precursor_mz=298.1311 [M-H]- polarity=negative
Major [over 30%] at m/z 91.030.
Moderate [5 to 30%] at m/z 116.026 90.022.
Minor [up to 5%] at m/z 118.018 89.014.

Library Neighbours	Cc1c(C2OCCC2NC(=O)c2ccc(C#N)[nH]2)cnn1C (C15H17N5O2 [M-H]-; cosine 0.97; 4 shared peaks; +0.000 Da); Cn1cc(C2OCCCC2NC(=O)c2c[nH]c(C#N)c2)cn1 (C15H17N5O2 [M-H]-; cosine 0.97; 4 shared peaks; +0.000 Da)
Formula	C15H17N5O2
Fragments	116.026 C6H2N3-; 91.030 C5H3N2-; 90.022 C5H2N2-
Groups	amide, nitrile, pyrazole
Smiles	CCn1cc(C2OCCC2NC(=O)c2c[nH]c(C#N)c2)cn1
Instrument	Bruker timsTOF Pro 2
Collision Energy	60 eV
Ccs	177.3
